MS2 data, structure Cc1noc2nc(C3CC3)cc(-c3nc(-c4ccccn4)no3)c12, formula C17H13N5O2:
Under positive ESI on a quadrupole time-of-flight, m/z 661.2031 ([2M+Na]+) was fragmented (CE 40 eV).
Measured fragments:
TALL (>30%):
342.0965 [C17H13N5NaO2+]
MEDIUM (5-30%):
178.0995
